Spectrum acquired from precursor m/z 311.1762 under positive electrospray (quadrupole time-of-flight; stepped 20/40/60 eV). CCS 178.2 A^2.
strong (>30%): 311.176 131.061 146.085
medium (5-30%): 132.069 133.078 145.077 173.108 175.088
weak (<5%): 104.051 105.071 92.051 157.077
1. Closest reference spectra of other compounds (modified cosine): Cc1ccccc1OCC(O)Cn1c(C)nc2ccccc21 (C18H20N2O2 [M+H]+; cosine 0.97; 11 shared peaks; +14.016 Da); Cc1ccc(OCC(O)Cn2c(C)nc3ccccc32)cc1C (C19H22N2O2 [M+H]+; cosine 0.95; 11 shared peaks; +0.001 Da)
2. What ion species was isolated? [M+H]+
3. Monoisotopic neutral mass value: 310.1681
4. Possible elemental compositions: C19H22N2O2 (+2.6 ppm), C9H23FN8OS (-3.3 ppm), C16H26ClF3 (+4.5 ppm); 25 CHNOPSFCl formulas within 10 ppm
5. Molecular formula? C19H22N2O2
6. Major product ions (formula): 175.088 C10H11N2O+, 173.108 C11H13N2+, 146.085 C9H10N2+, 145.077 C9H9N2+, 133.078 C8H9N2+, 132.069 C8H8N2+, 131.061 C8H7N2+
7. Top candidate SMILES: c1c(C)ccc(OCC(O)Cn2c(C)nc3ccccc32)c1C
8. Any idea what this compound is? 1-(2,4-dimethylphenoxy)-3-(2-methyl-1H-1,3-benzodiazol-1-yl)propan-2-ol
